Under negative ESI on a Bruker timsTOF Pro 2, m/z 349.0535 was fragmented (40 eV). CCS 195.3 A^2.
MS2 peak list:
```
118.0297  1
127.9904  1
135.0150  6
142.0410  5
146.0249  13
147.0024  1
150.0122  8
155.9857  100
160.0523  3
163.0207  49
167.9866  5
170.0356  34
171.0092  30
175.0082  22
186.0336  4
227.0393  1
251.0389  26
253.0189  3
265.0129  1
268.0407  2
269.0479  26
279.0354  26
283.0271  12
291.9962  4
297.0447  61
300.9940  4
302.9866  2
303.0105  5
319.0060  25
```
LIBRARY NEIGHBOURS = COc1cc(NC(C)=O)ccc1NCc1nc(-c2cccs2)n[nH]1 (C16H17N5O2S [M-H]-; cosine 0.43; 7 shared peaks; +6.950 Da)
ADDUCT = [M-H]-
CANDIDATE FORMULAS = C15H15ClN4O2S (+1.0 ppm), C13H17ClFN2O4P (+2.6 ppm), C13H6N10O3 (-4.7 ppm); 134 CHNOPSFCl formulas within 10 ppm
FORMULA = C15H15ClN4O2S
FRAGMENTS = 319.0060 C13H8ClN4O2S-, 297.0447 C14H9N4O2S-, 279.0354 C14H7N4OS-
GROUPS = methoxy, aniline nitrogen, benzene ring, thiophene, aryl chloride
SMILES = COc1cc(NCc2nc(-c3cccs3)n[nH]2)c(OC)cc1Cl
